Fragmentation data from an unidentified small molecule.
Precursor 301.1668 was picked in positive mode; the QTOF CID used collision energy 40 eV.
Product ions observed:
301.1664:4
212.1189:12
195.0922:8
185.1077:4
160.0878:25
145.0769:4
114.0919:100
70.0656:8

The [M+H]+ assignment implies a neutral mass of 301.1668 - 1.0073 = 300.1595 Da.
10 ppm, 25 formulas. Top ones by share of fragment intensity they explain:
C16H20N4O2 +3.0 ppm, 100%
C8H24N6O4S +5.2 ppm, 82%
C11H20F4N4O +7.3 ppm, 75%
C9H17FN10O +8.1 ppm, 100%
Parsimony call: C16H20N4O2 (+3.0 ppm, RDBE 9) beats C9H17FN10O, which covers the fragments equally but needs more heteroatom kinds.
Interpretation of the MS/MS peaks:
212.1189 C13H14N3+, loss of C3H7NO2
195.0922 C13H11N2+, loss of C3H10N2O2
185.1077 C12H13N2+, loss of C4H8N2O2
160.0878 C9H10N3+, loss of C7H11NO2
145.0769 C9H9N2+, loss of C7H12N2O2
114.0919 C6H12NO+, loss of C10H9N3O
70.0656 C4H8N+, loss of C12H13N3O2
Bond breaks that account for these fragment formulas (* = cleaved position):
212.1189 *CCCC(*)Nc1ncnc2c(C)cccc12
160.0878 *Nc1ncnc2c(C)cccc12
145.0769 *c1ncnc2c(C)cccc12
The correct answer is 1-(2-hydroxyethyl)-3-[(8-methylquinazolin-4-yl)amino]piperidin-2-one, C16H20N4O2, SMILES Cc1cccc2c(NC3CCCN(CCO)C3=O)ncnc12.
